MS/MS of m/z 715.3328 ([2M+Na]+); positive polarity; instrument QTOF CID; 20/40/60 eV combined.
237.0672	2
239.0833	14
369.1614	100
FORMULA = C19H26N2O2S
SMILES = C(CCN1CCCC1=O)NC(=O)CSC1CCCc2ccccc21
NAME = N-[3-(2-oxopyrrolidin-1-yl)propyl]-2-(1,2,3,4-tetrahydronaphthalen-1-ylsulfanyl)acetamide
